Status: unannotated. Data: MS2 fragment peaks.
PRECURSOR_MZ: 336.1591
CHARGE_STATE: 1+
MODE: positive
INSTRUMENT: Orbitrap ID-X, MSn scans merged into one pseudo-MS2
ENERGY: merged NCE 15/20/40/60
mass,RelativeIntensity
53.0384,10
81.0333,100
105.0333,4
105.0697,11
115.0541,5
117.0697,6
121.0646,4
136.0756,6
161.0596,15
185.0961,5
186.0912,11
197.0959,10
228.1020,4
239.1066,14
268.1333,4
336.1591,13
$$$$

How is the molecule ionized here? [M+H]+
Identify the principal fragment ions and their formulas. 239.1066 C16H15O2+, 197.0959 C14H13O+, 161.0596 C10H9O2+, 136.0756 C8H10NO+, 117.0697 C9H9+, 105.0697 C8H9+, 81.0333 C5H5O+, 53.0384 C4H5+
Any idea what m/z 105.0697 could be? C8H9+
For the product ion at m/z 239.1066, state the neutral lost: C5H7NO
Elemental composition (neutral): C21H21NO3
Sum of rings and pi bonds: 12
Does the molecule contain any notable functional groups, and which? amide; phenol; benzene ring; furan
Canonical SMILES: c1ccoc1CNC(=O)CC(c1ccccc1)c1cc(C)ccc1O
Compound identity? N-(furan-2-ylmethyl)-3-(2-hydroxy-5-methylphenyl)-3-phenylpropanamide
